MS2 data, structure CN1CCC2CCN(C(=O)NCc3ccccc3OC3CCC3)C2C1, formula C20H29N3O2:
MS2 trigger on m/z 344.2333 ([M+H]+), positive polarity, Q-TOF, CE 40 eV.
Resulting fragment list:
```text
1) 167.1184:1.00 C9H15N2O+
2) 161.0968:0.20 C11H13O+
3) 141.1392:0.49 C8H17N2+
4) 133.0656:0.32 C9H9O+
5) 124.1128:0.18 C8H14N+
6) 124.0765:0.10 C7H10NO+
7) 119.0496:0.20 C8H7O+
8) 110.0966:0.09 C7H12N+
9) 107.0498:0.18 C7H7O+
10) 105.0704:0.14 C8H9+
11) 96.0811:0.17 C6H10N+
12) 91.0548:0.15 C7H7+
```
Collision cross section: 185.1
